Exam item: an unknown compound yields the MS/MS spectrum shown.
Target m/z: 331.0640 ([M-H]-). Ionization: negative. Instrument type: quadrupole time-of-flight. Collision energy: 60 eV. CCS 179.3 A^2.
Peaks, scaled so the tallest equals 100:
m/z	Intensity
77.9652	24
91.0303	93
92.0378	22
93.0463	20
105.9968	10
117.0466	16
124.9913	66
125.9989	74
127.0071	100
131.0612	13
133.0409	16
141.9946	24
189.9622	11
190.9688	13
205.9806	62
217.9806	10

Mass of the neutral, [M-H]- basis: 331.0640 + 1.0073 = 332.0713 Da
Mass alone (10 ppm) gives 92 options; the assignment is C12H17ClN4O3S, error +0.9 ppm, RDBE 6.
Working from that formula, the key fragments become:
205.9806 C5H5ClN3O2S-, loss of C7H11NO
127.0071 C5H4ClN2-, loss of C7H12N2O3S
124.9913 C5H2ClN2-, loss of C7H14N2O3S
91.0303 C5H3N2-, loss of C7H13ClN2O3S
77.9652 NO2S-, loss of C12H16ClN3O
Substructures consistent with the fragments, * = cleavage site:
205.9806 *Nc1ncc(S(=O)(=O)N*)cc1Cl
127.0071 *Nc1ncc(*)cc1Cl
124.9913 *Nc1ncc(*)cc1Cl
77.9652 *NS(*)(=O)=O
Answer: C12H17ClN4O3S, CC(CC#N)NS(=O)(=O)c1cnc(NCCCO)c(Cl)c1
